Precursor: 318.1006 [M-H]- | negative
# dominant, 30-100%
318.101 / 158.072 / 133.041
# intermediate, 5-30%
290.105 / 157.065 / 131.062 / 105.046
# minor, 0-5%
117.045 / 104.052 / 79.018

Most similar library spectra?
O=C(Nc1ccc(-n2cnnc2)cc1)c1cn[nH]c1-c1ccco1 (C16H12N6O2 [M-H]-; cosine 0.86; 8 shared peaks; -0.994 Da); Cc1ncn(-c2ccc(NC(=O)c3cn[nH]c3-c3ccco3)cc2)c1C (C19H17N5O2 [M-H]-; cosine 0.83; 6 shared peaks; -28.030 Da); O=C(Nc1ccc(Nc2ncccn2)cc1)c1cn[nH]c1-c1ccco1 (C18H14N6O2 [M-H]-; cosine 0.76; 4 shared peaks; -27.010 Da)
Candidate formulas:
C14H14FN5O3 (-0.6 ppm), C13H22Cl2F3N (-0.8 ppm), C15H18N3O3P (-2.2 ppm), C17H13N5O2 (+3.0 ppm), C8H16F3N5O5 (-7.8 ppm); 52 CHNOPSFCl formulas within 10 ppm
Anyone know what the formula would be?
C17H13N5O2
For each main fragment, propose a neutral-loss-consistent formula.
290.105 C16H12N5O-, 158.072 C9H8N3-, 133.041 C7H5N2O-, 117.045 C7H5N2-, 105.046 C6H5N2-
Which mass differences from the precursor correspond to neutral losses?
CO (carbon monoxide) to 290.105
Deduced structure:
O=C(Nc1ccc(-n2ccnc2)cc1)c1cn[nH]c1-c1ccco1
Identify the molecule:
5-(furan-2-yl)-N-[4-(1H-imidazol-1-yl)phenyl]-1H-pyrazole-4-carboxamide
Instrument:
Bruker timsTOF Pro 2
Energy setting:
stepped 20/40/60 eV
CCS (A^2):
179.9
